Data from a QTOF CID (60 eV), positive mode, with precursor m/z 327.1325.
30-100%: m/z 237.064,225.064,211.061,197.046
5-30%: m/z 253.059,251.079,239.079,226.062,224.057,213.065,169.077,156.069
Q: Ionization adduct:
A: [M+H]+
Q: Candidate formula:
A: C16H17F3N2O2
Q: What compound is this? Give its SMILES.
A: COC1CC(CO)N(c2ccnc3cc(C(F)(F)F)ccc23)C1
